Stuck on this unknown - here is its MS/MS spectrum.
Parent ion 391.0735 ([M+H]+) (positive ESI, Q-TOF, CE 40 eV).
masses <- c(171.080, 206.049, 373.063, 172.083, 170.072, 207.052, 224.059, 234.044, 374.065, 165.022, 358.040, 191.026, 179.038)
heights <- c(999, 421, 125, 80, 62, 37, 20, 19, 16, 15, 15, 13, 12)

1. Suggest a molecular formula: C18H16Cl2N4O2
2. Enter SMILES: COc1ccc(NC(=O)c2nc(-n3nc(C)cc3C)ccc2Cl)cc1Cl
